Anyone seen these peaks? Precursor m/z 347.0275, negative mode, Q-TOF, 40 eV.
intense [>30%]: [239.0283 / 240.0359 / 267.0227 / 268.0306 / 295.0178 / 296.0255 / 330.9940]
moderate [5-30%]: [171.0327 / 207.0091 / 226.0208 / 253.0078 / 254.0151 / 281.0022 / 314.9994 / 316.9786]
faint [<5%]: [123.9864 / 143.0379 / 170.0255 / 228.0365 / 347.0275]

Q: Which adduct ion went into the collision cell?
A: [M-H]-
Q: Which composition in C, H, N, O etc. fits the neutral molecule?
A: C16H13ClN2O3S
Q: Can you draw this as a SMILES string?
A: COc1cc(C=C(C)c2nc3sccc3c(=O)[nH]2)cc(Cl)c1O
